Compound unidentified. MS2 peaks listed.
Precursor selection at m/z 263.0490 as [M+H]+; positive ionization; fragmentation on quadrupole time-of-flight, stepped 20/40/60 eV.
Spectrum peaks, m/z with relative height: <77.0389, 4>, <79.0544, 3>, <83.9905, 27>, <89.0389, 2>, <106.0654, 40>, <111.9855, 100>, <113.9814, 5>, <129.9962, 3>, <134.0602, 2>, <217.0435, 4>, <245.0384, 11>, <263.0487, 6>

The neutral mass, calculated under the [M+H]+ assumption, is 263.0490 - 1.0073 = 262.0417 Da.
Tolerance 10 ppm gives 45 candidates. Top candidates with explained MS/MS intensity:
C12H10N2O3S +1.9 ppm, 98%
C9H11FN2O4S -2.4 ppm, 98%
C7H11ClN6OS +5.2 ppm, 95%
Equal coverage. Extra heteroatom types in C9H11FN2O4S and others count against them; C12H10N2O3S stands (+1.9 ppm, RDBE 9).
Subformula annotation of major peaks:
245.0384 C12H9N2O2S+, loss of water (H2O)
217.0435 C11H9N2OS+, loss of formic acid (or H2O + CO) (CH2O2)
111.9855 C4H2NOS+, loss of C8H9NO2
106.0654 C7H8N+, loss of C5H3NO3S
83.9905 C3H2NS+, loss of C9H9NO3
77.0389 C6H5+, loss of C6H6N2O3S; phenyl
Best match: C(=O)(O)Cc1ccc(NC(=O)c2cscn2)cc1 [C12H10N2O3S]
Heads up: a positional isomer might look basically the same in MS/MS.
